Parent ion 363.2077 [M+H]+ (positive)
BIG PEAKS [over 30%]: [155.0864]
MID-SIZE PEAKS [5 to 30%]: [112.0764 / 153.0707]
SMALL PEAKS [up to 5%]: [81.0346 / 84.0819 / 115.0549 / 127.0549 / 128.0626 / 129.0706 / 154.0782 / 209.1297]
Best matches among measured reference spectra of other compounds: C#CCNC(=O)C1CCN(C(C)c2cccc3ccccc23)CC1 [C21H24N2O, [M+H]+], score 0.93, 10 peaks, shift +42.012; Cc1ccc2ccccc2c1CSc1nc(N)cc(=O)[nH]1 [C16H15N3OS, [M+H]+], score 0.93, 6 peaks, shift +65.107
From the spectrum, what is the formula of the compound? C23H26N2O2
What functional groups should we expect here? amide; tertiary amine; benzene ring; piperidine; furan
Canonical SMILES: CC(c1cccc2ccccc12)N1CCC(C(=O)NCc2ccco2)CC1
Library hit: N-[(furan-2-yl)methyl]-1-[1-(naphthalen-1-yl)ethyl]piperidine-4-carboxamide
Instrument: Bruker timsTOF Pro 2
Energy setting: 40 eV
Collision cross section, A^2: 190.2
